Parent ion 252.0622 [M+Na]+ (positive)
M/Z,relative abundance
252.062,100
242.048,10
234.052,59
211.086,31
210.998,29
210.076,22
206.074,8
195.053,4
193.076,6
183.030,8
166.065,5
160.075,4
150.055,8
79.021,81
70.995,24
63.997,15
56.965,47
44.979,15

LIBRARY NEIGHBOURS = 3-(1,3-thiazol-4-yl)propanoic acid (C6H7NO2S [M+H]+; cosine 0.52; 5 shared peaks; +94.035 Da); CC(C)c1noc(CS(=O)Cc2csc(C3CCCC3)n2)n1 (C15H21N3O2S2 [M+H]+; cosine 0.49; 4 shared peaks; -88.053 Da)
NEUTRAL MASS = 229.0739
FORMULA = C13H11NO3
FRAGMENTS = 234.052 C13H9NNaO2+, 166.065 C12H8N+
NEUTRAL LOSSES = H2O (water) to 234.052
GROUPS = carboxylic acid, benzene ring, pyridine
SMILES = Cc1cccc(-c2ccc(C(=O)O)c(=O)[nH]2)c1
INSTRUMENT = Orbitrap ID-X, MSn scans merged into one pseudo-MS2
COLLISION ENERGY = merged NCE 20/30/40/60
